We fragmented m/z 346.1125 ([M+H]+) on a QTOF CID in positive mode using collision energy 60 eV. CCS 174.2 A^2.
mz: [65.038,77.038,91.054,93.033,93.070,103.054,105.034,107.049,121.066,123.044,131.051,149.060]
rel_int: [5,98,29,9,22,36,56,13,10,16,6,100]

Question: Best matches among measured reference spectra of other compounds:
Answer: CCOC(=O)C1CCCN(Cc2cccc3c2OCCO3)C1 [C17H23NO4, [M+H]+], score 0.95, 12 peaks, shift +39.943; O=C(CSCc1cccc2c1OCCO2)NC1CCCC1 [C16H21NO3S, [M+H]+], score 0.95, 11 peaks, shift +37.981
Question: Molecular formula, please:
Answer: C18H19NO4S
Question: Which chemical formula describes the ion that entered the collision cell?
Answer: C18H20NO4S+
Question: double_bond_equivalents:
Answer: 10
Question: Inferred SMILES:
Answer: Cc1ccc(NC(=O)CS(=O)Cc2cccc3c2OCCO3)cc1
